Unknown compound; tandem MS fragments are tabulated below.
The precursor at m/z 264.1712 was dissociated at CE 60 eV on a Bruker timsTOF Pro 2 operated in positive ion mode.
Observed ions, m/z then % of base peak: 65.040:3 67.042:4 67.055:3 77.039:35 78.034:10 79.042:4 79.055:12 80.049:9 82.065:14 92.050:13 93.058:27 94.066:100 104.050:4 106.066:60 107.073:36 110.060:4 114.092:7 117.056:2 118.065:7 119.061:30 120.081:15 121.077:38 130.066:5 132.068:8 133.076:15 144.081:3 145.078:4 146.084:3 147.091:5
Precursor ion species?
[M+H]+
Monoisotopic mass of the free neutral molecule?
263.1634
What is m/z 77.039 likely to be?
C6H5+
What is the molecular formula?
C14H21N3O2
Unsaturation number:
6
Groups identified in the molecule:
amide; methoxy; tertiary amine; pyridine; pyrrolidine
Which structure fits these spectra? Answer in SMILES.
COCC1(C(N)=O)CCCN1Cc1ccncc1C
